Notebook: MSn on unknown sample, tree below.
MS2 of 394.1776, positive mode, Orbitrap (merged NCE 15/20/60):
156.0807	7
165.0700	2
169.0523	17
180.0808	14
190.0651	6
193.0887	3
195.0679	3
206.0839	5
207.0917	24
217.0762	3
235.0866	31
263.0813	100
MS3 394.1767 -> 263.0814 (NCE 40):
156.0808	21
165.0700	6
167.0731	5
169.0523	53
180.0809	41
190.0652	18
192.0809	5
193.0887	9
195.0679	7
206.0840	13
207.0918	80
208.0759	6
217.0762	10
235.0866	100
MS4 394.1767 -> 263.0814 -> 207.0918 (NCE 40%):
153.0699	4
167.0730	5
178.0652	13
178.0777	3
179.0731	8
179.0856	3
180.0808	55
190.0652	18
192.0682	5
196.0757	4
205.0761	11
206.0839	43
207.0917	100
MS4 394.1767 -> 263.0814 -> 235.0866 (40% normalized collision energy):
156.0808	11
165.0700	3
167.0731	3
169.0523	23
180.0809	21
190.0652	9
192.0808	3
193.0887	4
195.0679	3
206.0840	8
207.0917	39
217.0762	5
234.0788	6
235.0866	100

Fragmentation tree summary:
C22H24N3O4+ -(C6H13NO2)-> C16H11N2O2+ -(C2O2)-> C14H11N2+
C22H24N3O4+ -(C6H13NO2)-> C16H11N2O2+ -(CO)-> C15H11N2O+
ADDUCT	[M+H]+
FORMULA	C22H23N3O4
SMILES	CC(C)CC(NC(=O)Cn1nc(-c2cccc3ccccc23)ccc1=O)C(=O)O
